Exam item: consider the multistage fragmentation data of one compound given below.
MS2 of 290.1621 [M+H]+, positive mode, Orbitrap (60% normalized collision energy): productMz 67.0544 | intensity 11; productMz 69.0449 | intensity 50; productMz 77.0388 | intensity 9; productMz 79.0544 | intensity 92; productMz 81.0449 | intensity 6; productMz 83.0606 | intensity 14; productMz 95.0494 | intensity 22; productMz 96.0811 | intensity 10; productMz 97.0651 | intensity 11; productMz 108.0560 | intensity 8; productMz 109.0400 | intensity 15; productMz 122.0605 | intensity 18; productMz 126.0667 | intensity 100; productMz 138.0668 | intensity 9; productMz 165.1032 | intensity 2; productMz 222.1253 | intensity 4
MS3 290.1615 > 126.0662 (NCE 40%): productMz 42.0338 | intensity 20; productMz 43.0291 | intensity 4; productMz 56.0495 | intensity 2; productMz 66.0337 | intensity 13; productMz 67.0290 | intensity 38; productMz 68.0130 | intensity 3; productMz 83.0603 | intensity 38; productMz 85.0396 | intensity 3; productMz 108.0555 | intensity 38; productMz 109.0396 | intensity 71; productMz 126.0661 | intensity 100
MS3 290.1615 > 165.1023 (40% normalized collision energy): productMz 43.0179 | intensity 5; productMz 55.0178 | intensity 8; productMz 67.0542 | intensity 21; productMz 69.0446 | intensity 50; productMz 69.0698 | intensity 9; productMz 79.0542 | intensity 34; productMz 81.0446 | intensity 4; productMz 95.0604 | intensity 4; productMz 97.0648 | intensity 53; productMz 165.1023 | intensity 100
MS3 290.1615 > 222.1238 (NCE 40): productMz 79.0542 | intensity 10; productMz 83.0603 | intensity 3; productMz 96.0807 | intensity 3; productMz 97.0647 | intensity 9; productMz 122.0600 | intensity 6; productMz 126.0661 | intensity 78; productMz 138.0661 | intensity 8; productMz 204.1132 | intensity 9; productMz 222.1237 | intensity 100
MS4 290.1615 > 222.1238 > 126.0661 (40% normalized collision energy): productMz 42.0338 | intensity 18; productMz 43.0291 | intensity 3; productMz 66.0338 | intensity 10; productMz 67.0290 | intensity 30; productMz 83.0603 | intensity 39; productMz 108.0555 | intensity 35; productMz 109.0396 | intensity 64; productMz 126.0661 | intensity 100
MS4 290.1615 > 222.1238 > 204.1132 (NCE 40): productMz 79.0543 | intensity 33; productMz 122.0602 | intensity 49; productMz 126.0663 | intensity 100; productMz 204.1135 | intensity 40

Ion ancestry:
C14H20N5O2+ -(C9H12N2O)-> C5H8N3O+
C14H20N5O2+ -(C5H7N3O)-> C9H13N2O+
C14H20N5O2+ -(C3H4N2)-> C11H16N3O2+ -(C6H8O)-> C5H8N3O+
C14H20N5O2+ -(C3H4N2)-> C11H16N3O2+ -(H2O)-> C11H14N3O+
FORMULA: C14H19N5O2
SMILES: Cc1cc(=O)[nH]c(NC2CC(Cn3cccn3)CC2O)n1
NAME: rac-2-{[(1R,2R)-2-hydroxy-4-[(1H-pyrazol-1-yl)methyl]cyclopentyl]amino}-6-methylpyrimidin-4-ol
